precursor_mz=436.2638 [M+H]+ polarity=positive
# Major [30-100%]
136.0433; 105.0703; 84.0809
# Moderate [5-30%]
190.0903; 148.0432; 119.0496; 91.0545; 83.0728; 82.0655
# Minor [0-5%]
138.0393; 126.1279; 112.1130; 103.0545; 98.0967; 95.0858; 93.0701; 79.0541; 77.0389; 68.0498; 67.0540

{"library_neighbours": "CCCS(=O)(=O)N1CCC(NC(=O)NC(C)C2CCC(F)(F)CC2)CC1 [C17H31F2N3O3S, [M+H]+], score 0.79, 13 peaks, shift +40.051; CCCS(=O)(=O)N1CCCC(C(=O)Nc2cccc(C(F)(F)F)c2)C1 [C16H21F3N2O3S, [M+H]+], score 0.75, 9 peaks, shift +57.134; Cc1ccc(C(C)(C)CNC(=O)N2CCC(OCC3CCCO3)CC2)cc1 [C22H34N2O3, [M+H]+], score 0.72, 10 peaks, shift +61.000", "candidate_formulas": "C20H38FN3O4S (-0.4 ppm), C23H34F5NO (+1.1 ppm), C23H37N3O3S (+2.2 ppm), C23H34FN3O4 (+7.3 ppm); 64 CHNOPSFCl formulas within 10 ppm", "formula": "C23H37N3O3S", "diagnostic_ions": "84.0809 = tetrahydropyridinium (piperidine type), 77.0389 = phenyl", "rdbe": "7", "smiles": "CCCS(=O)(=O)N1CCC(NC(=O)NCC2(c3ccccc3C)CCCCC2)CC1", "instrument": "Bruker timsTOF Pro 2", "collision_energy": "60 eV", "ccs": "200.8"}
